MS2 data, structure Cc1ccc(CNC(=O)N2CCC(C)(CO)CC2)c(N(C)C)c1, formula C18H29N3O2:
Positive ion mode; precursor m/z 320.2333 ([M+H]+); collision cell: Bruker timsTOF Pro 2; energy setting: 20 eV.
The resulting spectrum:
++, 5–30 %: m/z 320.234 [C18H30N3O2+] 130.124 [C7H16NO+] 136.113 [C9H14N+] 156.103 [C8H14NO2+]
+++, > 30 %: m/z 191.119 [C11H15N2O+] 148.113 [C10H14N+]
Collision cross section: 183.8
